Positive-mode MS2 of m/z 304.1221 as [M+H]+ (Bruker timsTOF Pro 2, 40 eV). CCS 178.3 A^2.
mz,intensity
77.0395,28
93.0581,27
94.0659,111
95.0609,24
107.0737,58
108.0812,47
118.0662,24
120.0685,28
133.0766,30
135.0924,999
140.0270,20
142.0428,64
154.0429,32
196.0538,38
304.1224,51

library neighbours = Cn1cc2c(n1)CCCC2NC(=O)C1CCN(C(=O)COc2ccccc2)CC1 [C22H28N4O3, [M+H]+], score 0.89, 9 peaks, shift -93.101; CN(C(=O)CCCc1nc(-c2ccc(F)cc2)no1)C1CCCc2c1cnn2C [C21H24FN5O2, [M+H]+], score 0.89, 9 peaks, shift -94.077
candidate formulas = C13H19ClFN3O2 (-0.5 ppm), C14H23ClNO2P (-2.2 ppm), C13H21NO5S (+2.6 ppm), C16H18ClN3O (+3.2 ppm); 35 CHNOPSFCl formulas within 10 ppm
formula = C16H18ClN3O
smiles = Cc1ccc(NC(=O)C2CCc3cnn(C)c3C2)cc1Cl
